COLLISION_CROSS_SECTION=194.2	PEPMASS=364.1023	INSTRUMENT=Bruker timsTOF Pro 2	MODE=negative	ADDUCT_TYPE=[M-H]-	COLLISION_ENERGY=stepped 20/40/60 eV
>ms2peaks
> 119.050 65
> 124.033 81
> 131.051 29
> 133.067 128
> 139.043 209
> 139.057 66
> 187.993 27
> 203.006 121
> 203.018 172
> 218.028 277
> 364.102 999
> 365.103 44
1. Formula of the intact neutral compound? C18H20FNO4S
2. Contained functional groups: methoxy, sulfonamide, benzene ring, aryl fluoride
3. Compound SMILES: COc1ccc(S(=O)(=O)NCC2CCOc3ccccc32)c(C)c1F
